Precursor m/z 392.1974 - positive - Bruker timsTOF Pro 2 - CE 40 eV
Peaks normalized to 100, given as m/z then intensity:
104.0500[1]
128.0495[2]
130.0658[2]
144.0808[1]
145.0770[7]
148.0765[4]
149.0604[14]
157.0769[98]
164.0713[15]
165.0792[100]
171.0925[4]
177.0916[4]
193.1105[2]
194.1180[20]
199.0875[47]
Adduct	[M+H]+
Formula	C23H25N3O3
Smiles	CCOc1cc2c(cc1NC(=O)CCc1cnn(-c3ccccc3)c1)OC(C)C2
